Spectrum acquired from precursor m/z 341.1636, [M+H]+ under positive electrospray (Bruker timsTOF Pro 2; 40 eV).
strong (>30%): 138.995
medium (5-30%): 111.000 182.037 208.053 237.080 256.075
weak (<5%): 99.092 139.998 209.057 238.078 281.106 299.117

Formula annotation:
C17H25ClN2O3
Canonical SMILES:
CC(C)OCC(O)CN1CCN(C(=O)c2cccc(Cl)c2)CC1
